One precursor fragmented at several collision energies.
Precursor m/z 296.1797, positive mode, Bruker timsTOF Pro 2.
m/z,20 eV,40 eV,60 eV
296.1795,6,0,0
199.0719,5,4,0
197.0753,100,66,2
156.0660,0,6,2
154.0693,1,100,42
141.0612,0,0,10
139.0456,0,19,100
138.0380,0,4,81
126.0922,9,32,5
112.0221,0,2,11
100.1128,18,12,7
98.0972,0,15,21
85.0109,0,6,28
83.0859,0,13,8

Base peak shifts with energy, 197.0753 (C9H13N2OS+) first, then 139.0456 (C7H9NS+) at the top of the ramp.
ADDUCT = [M+H]+
FRAGMENTS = 197.0753 C9H13N2OS+, 154.0693 C8H12NS+, 141.0612 C7H11NS+, 139.0456 C7H9NS+, 138.0380 C7H8NS+, 126.0922 C7H12NO+, 112.0221 C5H6NS+, 100.1128 C6H14N+
FORMULA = C15H25N3OS
SMILES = CC(C)c1nc(CCNC(=O)N2CCCCC2C)cs1
